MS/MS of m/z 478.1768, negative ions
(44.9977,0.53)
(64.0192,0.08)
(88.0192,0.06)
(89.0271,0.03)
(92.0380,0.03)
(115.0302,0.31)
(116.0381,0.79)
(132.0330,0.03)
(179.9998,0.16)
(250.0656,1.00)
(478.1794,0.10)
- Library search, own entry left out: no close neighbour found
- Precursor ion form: [M+HCOO]-
- Calc. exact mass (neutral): 433.1784
- Candidate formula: C20H27N5O4S
- Compound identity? 1-{3-[5-(PYRROLIDINE-1-SULFONYL)-1H-1,3-BENZODIAZOL-1-YL]PROPANOYL}PIPERIDINE-4-CARBOXAMIDE
- Resolved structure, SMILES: NC(=O)C1CCN(C(=O)CCn2cnc3cc(S(=O)(=O)N4CCCC4)ccc32)CC1
- Instrument: Orbitrap ID-X, MSn scans merged into one pseudo-MS2
- Collision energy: stepped or merged NCE 15/20/40/60
